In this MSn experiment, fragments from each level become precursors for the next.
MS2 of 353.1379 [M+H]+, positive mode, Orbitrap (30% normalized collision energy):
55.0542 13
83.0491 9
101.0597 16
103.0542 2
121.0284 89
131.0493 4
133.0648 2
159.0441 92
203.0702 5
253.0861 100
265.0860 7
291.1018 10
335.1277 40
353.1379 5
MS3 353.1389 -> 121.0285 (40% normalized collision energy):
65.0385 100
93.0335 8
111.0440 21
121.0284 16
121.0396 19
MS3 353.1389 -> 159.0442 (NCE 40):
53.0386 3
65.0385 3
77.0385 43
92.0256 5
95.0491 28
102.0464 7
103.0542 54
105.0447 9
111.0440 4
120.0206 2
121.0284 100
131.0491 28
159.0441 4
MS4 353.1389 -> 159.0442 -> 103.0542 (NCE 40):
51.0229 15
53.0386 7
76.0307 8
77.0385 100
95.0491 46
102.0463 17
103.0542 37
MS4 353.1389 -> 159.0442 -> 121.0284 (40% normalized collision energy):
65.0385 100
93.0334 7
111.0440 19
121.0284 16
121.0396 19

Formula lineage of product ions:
C21H21O5+ -(C14H16O3)-> C7H5O2+
C21H21O5+ -(C11H14O3)-> C10H7O2+ -(C2O2)-> C8H7+
C21H21O5+ -(C11H14O3)-> C10H7O2+ -(C3H2)-> C7H5O2+
Identify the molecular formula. C21H20O5. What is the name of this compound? 5-(4-(4-(Prop-2-yn-1-yloxy)benzoyl)phenoxy)pentanoic acid. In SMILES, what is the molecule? C#CCOc1ccc(C(=O)c2ccc(OCCCCC(=O)O)cc2)cc1.
